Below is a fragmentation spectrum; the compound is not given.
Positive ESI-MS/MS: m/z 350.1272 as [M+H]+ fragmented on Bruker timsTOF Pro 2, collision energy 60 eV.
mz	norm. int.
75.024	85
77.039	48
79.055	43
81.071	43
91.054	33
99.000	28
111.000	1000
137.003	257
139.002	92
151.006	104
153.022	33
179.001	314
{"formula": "C17H20ClN3O3", "smiles": "C1COC2(CCOCC2)CCN1c1nnc(-c2cccc(Cl)c2)o1"}
